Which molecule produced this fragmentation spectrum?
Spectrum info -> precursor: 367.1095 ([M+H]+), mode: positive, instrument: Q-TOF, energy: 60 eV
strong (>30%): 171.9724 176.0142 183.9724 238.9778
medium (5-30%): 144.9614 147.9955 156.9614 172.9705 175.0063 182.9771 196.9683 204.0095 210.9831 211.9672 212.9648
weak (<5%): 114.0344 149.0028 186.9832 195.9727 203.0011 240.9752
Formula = C17H20Cl2N4O
Rdbe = 9
Groups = amide; secondary amine; benzene ring; piperidine; pyrazole; aryl chloride
Smiles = CNCC1CCCN(C(=O)c2cnn(-c3ccc(Cl)cc3Cl)c2)C1
Name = ({1-[1-(2,4-dichlorophenyl)-1H-pyrazole-4-carbonyl]piperidin-3-yl}methyl)(methyl)amine
